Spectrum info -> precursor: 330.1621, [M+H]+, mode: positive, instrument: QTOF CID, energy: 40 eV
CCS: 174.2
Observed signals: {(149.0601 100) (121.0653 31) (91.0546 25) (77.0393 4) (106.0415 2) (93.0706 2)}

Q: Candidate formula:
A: C18H20FN3O2
Q: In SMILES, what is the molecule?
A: C(=O)(c1ccc(C)c(OC)c1)N1CCN(c2ncccc2F)CC1
